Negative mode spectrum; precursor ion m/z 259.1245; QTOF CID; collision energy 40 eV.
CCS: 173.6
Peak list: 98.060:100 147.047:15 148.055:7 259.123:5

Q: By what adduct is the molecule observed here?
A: [M-H]-
Q: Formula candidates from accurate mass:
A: C18H16N2 (+1.6 ppm), C10H17F5N2 (+2.3 ppm), C15H17FN2O (-2.7 ppm), C8H14F2N8 (+3.2 ppm), C10H20N4O2S (+4.2 ppm); 11 CHNOPSFCl formulas within 10 ppm
Q: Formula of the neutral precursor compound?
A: C15H17FN2O
Q: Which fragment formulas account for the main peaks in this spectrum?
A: 148.055 C9H7FN-; 147.047 C9H6FN-; 98.060 C5H8NO-
Q: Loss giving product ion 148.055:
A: C6H9NO
Q: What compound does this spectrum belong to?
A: N-[2-(6-fluoro-1H-indol-3-yl)ethyl]-2-methylcyclopropane-1-carboxamide
Q: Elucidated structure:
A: CC1CC1C(=O)NCCc1c[nH]c2cc(F)ccc12
